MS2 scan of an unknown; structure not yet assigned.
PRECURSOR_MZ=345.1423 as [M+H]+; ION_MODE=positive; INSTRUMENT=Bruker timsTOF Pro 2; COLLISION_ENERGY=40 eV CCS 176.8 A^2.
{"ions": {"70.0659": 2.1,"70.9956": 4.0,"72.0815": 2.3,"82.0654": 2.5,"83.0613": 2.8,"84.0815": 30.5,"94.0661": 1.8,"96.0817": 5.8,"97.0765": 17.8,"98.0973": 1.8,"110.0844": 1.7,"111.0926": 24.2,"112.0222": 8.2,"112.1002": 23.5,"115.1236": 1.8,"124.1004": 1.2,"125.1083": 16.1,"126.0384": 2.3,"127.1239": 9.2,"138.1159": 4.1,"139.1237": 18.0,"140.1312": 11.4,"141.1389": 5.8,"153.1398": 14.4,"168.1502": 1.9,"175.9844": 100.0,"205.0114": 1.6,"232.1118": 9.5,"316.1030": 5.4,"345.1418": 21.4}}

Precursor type [M+H]+; M(neutral) = 345.1423 - 1.0073 = 344.1350 Da.
Within 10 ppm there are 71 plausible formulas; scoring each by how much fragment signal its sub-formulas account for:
C12H18F2N8S +2.0 ppm, 100%
C19H21FN2OS -2.4 ppm, 100%
C13H20F4N2O4 -2.6 ppm, 98%
C14H24N4O2S2 +2.8 ppm, 100%
C10H20F3N6O2P +3.7 ppm, 98%
The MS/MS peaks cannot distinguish C14H24N4O2S2 from C12H18F2N8S. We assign C14H24N4O2S2 (+2.8 ppm error, RDBE 5).
Reading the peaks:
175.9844 C5H6NO2S2+, loss of C9H19N3
139.1237 C8H15N2+, loss of C6H10N2O2S2
112.1002 C6H12N2+, loss of C8H13N2O2S2
111.0926 C6H11N2+, loss of C8H14N2O2S2
84.0815 C5H10N+, loss of C9H15N3O2S2
Bond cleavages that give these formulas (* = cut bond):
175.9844 *S(=O)(=O)c1sc(C)nc1C
112.1002 *N1CCN(CC)CC1
111.0926 *N1CCN(CC)CC1
Assigned: 1-{1-[(2,4-dimethyl-1,3-thiazol-5-yl)sulfonyl]azetidin-3-yl}-4-ethylpiperazine / C14H24N4O2S2 / CCN1CCN(C2CN(S(=O)(=O)c3sc(C)nc3C)C2)CC1
